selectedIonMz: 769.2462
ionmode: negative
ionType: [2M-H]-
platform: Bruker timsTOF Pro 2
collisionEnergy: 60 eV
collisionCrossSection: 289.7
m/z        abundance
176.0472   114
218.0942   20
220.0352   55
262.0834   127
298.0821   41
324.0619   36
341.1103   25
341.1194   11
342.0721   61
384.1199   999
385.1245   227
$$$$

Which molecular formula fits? C19H19N3O6
Major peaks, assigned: 384.1199 C19H18N3O6-, 262.0834 C12H12N3O4-, 176.0472 C8H6N3O2-
SMILES: CC1=C(C(=O)OC(C)C)C(c2ccc3c(c2)OCO3)c2c([nH]c(=O)[nH]c2=O)N1
